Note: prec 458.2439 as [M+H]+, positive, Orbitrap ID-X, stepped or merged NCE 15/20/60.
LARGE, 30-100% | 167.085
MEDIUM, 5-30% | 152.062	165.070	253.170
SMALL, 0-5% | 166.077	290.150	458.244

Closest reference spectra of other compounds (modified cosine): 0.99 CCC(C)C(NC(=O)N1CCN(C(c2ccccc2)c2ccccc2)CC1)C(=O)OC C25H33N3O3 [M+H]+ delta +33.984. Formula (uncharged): C28H31N3O3. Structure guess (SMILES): COC(=O)C(Cc1ccccc1)NC(=O)N1CCN(C(c2ccccc2)c2ccccc2)CC1.
